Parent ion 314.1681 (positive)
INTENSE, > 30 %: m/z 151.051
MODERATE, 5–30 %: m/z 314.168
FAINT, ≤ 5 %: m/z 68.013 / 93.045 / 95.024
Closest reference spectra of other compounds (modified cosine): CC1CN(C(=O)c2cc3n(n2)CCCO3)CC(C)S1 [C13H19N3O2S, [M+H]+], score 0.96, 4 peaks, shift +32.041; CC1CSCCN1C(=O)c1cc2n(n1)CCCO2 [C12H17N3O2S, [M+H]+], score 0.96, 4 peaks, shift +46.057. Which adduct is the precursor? [M+H]+. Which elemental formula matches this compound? C15H21F2N3O2. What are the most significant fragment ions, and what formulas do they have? 151.051 C7H7N2O2+; 95.024 C4H3N2O+. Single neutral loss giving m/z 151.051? C8H15F2N. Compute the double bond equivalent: 6. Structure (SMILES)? O=C(NC(C(F)F)C1CCCCC1)c1cc2n(n1)CCCO2. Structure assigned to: N-(1-cyclohexyl-2,2-difluoroethyl)-5H,6H,7H-pyrazolo[3,2-b][1,3]oxazine-2-carboxamide. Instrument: Bruker timsTOF Pro 2. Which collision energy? 20/40/60 eV combined. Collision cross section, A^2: 174.1.
